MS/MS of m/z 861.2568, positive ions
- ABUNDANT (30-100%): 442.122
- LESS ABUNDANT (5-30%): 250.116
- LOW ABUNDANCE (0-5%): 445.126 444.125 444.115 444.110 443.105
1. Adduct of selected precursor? [2M+Na]+
2. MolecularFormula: C20H25N3O3S2
3. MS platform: Bruker timsTOF Pro 2
4. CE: 60 eV
5. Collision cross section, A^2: 281.2
